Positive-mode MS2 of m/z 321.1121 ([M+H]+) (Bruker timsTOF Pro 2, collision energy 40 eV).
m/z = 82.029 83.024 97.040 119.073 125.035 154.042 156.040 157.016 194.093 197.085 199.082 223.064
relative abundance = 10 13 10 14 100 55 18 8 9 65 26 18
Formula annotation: C15H17ClN4O2. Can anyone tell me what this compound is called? 1-[4-(3-chlorophenyl)piperazin-1-yl]-2-(5-methyl-1,3,4-oxadiazol-2-yl)ethan-1-one. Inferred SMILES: Cc1nnc(CC(=O)N2CCN(c3cccc(Cl)c3)CC2)o1.
